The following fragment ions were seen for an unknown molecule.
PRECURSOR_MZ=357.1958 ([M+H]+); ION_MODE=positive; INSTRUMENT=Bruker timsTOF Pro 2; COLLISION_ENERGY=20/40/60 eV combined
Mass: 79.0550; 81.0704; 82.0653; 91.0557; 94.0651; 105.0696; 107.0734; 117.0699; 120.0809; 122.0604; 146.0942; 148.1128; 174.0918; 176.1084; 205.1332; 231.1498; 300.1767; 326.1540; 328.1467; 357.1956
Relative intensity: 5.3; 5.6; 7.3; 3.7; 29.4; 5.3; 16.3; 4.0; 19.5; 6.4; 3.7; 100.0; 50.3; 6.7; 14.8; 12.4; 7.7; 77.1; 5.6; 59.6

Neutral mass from [M+H]+: 357.1958 - 1.0073 = 356.1885 Da.
formula_candidates=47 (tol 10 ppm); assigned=C16H28N4O3S; error=+0.9 ppm; rdbe=5
Fragments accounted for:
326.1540 C15H24N3O3S+, loss of methylamine (CH5N)
205.1332 C12H17N2O+, loss of C4H12N2O2S
174.0918 C11H12NO+, loss of C5H17N3O2S
148.1128 C10H14N+, loss of C6H15N3O3S
120.0809 C8H10N+, loss of C8H19N3O3S
107.0734 C7H9N+, loss of C9H20N3O3S
94.0651 C6H8N+, loss of C10H21N3O3S
Which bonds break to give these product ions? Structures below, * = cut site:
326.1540 *C(=O)c1ccc(C2CCCCN2CCCNS(C)(=O)=O)n1C
94.0651 *CN1CCCCC1*
ID: CNC(=O)c1ccc(C2CCCCN2CCCNS(C)(=O)=O)n1C  FORMULA: C16H28N4O3S
